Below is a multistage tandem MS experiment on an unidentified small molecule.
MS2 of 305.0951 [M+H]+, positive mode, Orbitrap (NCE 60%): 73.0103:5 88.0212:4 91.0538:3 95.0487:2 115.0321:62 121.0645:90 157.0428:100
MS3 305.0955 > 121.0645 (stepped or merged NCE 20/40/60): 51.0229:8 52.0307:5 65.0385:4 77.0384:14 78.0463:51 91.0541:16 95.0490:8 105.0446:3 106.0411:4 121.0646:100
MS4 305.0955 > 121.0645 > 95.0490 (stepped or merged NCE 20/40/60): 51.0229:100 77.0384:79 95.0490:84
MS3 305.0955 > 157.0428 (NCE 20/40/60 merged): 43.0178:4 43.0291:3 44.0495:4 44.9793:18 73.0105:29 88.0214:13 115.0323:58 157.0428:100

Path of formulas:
C15H17N2O3S+ -(C7H8N2O2S)-> C8H9O+ -(C2H2)-> C6H7O+
C15H17N2O3S+ -(C9H8O2)-> C6H9N2OS+
1. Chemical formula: C15H16N2O3S
2. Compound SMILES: COc1ccc(CC(=O)Nc2nc(C)c(C(C)=O)s2)cc1
